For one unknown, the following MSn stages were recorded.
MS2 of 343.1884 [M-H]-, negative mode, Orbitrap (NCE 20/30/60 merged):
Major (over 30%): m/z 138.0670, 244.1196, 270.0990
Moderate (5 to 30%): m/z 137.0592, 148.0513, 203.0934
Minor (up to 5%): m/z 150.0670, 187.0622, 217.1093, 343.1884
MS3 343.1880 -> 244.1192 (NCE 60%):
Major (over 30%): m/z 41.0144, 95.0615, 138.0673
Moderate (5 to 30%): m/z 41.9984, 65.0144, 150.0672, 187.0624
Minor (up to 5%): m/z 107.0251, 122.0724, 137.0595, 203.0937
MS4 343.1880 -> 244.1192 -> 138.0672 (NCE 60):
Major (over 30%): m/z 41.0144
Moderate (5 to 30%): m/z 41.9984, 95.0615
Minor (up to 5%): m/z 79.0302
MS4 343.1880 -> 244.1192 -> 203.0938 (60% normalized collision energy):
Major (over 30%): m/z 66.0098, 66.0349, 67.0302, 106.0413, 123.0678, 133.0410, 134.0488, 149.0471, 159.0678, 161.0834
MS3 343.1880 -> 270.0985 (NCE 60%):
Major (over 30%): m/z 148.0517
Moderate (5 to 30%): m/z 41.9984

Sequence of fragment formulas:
C17H23N6O2- -(C5H9NO)-> C12H14N5O- -(C2H3N)-> C10H11N4O-
C17H23N6O2- -(C4H11N)-> C13H12N5O2-
Determine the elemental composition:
C17H24N6O2
Enter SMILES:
c1(NC(=O)NC(C)(C)C)cc(C2CC2)nn1-c1nc(C)c(C)c(=O)[nH]1
